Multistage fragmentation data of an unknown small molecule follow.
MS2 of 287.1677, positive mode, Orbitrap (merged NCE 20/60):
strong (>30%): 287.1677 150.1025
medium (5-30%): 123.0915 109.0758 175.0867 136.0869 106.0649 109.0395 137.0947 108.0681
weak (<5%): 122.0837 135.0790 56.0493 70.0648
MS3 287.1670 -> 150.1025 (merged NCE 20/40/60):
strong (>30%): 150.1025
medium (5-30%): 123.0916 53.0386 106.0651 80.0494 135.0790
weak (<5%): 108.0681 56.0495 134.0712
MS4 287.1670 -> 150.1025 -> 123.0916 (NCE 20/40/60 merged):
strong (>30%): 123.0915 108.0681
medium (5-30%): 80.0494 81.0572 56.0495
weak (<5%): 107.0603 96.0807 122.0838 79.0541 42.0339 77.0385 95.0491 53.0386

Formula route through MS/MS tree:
C13H21F2N4O+ -(C5H9F2NO)-> C8H12N3+ -(CHN)-> C7H11N2+
1. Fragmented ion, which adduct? [M+H]+
2. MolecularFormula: C13H20F2N4O
3. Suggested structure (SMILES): c1(N2CCN(CC(F)(F)CO)CC2)cc(CC)ncn1
